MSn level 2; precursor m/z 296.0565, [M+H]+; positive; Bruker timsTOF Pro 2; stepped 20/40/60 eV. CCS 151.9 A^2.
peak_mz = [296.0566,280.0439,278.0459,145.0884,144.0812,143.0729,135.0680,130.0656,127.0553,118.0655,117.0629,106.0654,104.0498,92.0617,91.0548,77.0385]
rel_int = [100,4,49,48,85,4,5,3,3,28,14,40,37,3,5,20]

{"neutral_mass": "295.0490", "precursor_ion": "C11H13F3NO3S+", "fragments": "278.0459 C11H11F3NO2S+, 145.0884 C10H11N+, 144.0812 C10H10N+, 106.0654 C7H8N+, 104.0498 C7H6N+", "neutral_losses": "H2O (water) to 278.0459", "diagnostic_ions": "77.0385 = phenyl", "formula": "C11H12F3NO3S", "rdbe": "5", "groups": "alcohol; aniline nitrogen; benzene ring; pyrrolidine; trifluoromethyl", "name": "(3R)-1-(2-trifluoromethanesulfonylphenyl)pyrrolidin-3-ol", "smiles": "O=S(=O)(c1ccccc1N1CCC(O)C1)C(F)(F)F"}
